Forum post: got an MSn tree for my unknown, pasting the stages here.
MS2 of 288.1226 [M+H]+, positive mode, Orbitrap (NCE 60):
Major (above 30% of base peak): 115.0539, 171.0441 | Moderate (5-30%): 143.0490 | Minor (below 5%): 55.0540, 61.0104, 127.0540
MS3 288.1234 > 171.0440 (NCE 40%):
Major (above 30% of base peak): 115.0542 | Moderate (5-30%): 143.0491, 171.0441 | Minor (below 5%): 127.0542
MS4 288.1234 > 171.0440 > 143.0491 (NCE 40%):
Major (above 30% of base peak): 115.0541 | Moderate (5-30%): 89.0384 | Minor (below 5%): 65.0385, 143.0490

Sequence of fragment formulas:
C16H18NO4+ -(C5H11NO2)-> C11H7O2+ -(CO)-> C10H7O+
Formula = C16H17NO4
Smiles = O=C(O)CCCCNC(=O)c1occc1-c1ccccc1
